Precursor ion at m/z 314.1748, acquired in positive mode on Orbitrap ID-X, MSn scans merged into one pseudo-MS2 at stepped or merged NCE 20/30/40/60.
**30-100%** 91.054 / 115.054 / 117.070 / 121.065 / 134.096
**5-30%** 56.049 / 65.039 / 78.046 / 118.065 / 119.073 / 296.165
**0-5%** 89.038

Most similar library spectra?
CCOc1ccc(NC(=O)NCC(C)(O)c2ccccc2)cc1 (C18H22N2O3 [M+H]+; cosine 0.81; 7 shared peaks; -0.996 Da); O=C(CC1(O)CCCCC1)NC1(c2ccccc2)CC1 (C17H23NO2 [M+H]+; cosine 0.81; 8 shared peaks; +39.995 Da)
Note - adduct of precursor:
[M+H]+
What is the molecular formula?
C19H23NO3
Main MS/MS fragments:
296.165 C19H22NO2+, 134.096 C9H12N+, 121.065 C8H9O+, 117.070 C9H9+, 115.054 C9H7+, 91.054 C7H7+, 78.046 C6H6+, 56.049 C3H6N+
What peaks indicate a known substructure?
121.065 = methoxybenzyl; 91.054 = benzyl/tropylium
Give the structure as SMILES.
COc1ccc(CCC(=O)NCC(C)(O)c2ccccc2)cc1
